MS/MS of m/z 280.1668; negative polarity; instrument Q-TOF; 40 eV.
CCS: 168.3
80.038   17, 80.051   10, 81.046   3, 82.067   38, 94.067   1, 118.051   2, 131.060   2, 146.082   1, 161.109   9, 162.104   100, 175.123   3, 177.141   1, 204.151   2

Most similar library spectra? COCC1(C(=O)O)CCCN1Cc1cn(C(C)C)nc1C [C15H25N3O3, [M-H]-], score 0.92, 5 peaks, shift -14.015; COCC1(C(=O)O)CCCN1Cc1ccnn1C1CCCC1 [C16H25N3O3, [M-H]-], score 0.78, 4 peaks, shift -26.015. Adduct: [M-H]-. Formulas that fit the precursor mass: C14H23N3O3 (+0.5 ppm), C12H25F2N3S (+1.2 ppm), C13H28ClNO3 (-6.0 ppm), C12H20FN7 (-8.3 ppm), C12H22F3N3O (+9.2 ppm); 11 CHNOPSFCl formulas within 10 ppm. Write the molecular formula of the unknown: C14H23N3O3. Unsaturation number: 5. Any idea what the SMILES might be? COCC1(C(=O)O)CCCN1Cc1cnn(C(C)C)c1.
